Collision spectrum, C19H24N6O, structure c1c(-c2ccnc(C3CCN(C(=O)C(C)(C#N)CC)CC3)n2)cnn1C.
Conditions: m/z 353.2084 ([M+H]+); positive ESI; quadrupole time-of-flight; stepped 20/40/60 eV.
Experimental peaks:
m/z (Th): 187.099,198.091,199.098,211.099,212.106,227.130,270.135,353.209
int: 268,98,110,91,103,321,138,999
ann: C10H11N4+,-,C11H11N4+,C12H11N4+,-,C13H15N4+,C14H16N5O+,C19H25N6O+
